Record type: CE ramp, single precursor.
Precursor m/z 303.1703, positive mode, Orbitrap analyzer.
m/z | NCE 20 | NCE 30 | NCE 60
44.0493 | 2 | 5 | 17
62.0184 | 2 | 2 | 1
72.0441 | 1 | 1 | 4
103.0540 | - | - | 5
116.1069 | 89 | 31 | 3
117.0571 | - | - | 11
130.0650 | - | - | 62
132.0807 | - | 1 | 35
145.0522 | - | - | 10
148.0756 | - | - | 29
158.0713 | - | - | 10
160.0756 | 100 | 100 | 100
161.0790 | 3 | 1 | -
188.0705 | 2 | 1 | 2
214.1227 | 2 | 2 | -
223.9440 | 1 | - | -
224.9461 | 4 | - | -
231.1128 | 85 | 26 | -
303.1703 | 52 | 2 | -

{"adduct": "[M+H]+", "formula": "C17H22N2O3", "smiles": "c1ccc2[nH]cc(CC(=O)N3CCOCC3(C)C)c2c1OC"}
